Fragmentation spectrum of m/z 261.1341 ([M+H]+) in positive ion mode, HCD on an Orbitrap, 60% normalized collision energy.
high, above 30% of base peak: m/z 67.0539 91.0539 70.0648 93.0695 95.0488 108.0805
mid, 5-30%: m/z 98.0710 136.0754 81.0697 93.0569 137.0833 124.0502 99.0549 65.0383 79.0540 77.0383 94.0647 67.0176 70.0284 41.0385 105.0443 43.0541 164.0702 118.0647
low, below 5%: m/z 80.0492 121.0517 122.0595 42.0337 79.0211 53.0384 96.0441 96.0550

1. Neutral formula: C13H16N4O2
2. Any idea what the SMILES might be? CC(C)c1cc(C(=O)Nc2ccnn2C)cc(=O)[nH]1
